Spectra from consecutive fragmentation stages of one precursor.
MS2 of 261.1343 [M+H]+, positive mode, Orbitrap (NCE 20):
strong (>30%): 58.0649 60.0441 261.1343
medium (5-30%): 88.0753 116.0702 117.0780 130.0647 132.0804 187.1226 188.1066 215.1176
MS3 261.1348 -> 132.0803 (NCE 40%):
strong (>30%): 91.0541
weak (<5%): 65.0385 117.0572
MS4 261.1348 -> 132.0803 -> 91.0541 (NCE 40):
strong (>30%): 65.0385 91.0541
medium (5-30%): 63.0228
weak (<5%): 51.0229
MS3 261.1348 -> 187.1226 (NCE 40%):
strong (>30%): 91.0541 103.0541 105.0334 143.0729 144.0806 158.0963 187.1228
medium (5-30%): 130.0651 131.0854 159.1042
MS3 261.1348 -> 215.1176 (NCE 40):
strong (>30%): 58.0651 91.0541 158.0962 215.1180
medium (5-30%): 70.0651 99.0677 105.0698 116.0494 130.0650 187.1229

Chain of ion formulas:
C13H17N4O2+ -(H2N2O)-> C13H15N2O+
1. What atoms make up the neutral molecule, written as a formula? C13H16N4O2
2. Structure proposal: CC(O)CNC(=O)Cn1cc(-c2ccccc2)nn1
